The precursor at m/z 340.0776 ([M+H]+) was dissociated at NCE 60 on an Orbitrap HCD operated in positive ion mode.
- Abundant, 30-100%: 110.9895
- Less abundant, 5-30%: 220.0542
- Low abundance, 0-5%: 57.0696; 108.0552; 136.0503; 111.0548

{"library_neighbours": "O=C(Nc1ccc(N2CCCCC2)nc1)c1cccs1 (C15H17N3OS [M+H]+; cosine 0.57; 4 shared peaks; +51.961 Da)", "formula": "C14H17N3O3S2", "fragments": "220.0542 C10H10N3OS+, 110.9895 C5H3OS+, 57.0696 C4H9+", "smiles": "CC(C)(C)n1nc2c(c1NC(=O)c1cccs1)CS(=O)(=O)C2"}
